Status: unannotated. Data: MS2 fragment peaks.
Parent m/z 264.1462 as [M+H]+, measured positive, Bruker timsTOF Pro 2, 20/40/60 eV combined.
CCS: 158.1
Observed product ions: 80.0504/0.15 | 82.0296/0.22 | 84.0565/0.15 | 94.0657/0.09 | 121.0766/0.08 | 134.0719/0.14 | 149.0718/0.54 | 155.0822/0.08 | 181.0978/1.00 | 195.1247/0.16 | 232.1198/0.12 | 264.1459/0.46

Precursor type [M+H]+; M(neutral) = 264.1462 - 1.0073 = 263.1389 Da.
There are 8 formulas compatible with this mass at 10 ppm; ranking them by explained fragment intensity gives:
C12H17N5O2 +2.7 ppm, 100%
C7H18ClN9 +5.9 ppm, 80%
C12H25NOS2 +4.4 ppm, 53%
C10H22N3O3P -3.6 ppm, 36%
m/z 82.0296 -> C4H4NO+ (from C12H17N5O2); no match within C7H18ClN9.
Since C12H17N5O2 explains more fragment intensity than any rival, it was chosen (+2.7 ppm, RDBE 7).
Given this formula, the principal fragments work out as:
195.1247 C9H15N4O+, loss of C3H3NO
181.0978 C9H13N2O2+, loss of C3H5N3
149.0718 C8H9N2O+, loss of C4H9N3O
134.0719 C7H8N3+, loss of C5H10N2O2
84.0565 C3H6N3+, loss of C9H12N2O2
82.0296 C4H4NO+, loss of C8H14N4O
80.0504 C5H6N+, loss of C7H12N4O2
Putative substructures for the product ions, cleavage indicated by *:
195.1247 *CN1CC(OC)CC1c1nc(C)n[nH]1
181.0978 *C1CC(OC)CN1Cc1ccno1
149.0718 *C1CC(*)N(Cc2ccno2)C1
84.0565 *c1nc(C)n[nH]1
Taken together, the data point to COC1CC(c2nc(C)n[nH]2)N(Cc2ccno2)C1 (C12H17N5O2).
